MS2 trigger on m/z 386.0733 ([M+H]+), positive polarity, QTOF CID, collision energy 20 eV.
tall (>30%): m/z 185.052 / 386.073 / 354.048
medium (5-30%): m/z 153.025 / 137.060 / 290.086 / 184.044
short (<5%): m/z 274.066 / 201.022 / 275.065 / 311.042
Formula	C16H19NO6S2
Groups	ester, methoxy, sulfonamide, benzene ring, thiophene
Smiles	COC(=O)c1c(NS(=O)(=O)c2cc(OC)cc(OC)c2)sc(C)c1C
